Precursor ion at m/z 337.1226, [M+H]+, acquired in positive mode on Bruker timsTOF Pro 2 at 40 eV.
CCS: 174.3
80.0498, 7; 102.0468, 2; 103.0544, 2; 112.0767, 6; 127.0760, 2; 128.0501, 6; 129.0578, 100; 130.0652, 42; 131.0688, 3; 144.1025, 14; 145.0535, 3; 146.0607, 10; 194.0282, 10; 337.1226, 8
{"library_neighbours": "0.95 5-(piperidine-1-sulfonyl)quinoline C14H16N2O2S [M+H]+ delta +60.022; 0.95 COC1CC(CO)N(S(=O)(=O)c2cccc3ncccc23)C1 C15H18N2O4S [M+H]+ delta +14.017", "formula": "C16H20N2O4S", "groups": "methoxy; sulfonamide; benzene ring; pyridine; pyrrolidine", "smiles": "COCC1CC(OC)CN1S(=O)(=O)c1cccc2ncccc12"}
